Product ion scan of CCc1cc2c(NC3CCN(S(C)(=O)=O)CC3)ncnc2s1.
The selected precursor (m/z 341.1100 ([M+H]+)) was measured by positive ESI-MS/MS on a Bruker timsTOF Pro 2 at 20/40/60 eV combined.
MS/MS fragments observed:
Intense [>30%] | 180.0595 341.1110
Moderate [5-30%] | 84.0811 162.0589 163.0328 165.0363 206.0748
